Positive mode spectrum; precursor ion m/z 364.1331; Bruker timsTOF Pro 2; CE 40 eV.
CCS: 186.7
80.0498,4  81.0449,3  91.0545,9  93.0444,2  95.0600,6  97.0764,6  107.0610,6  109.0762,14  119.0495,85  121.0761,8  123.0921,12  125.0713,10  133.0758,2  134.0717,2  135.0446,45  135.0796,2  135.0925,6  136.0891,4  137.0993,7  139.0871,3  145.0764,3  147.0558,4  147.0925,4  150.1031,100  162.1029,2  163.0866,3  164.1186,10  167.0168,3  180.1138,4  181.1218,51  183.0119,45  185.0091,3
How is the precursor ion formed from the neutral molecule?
[M+H]+
Candidate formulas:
C12H24F3N3O2S2 (-1.0 ppm), C17H21N3O4S (+1.5 ppm), C16H20F3NO5 (-9.7 ppm); 94 CHNOPSFCl formulas within 10 ppm
Molecular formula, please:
C17H21N3O4S
For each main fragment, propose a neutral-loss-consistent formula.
183.0119 C8H7O3S+, 164.1186 C9H14N3+, 150.1031 C8H12N3+, 125.0713 C6H9N2O+, 123.0921 C7H11N2+, 119.0495 C8H7O+, 109.0762 C6H9N2+, 91.0545 C7H7+
Are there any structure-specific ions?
91.0545 = benzyl/tropylium
Annotated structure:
CCn1cc(C2CN(S(=O)(=O)c3ccc4c(c3)CCO4)CCO2)cn1
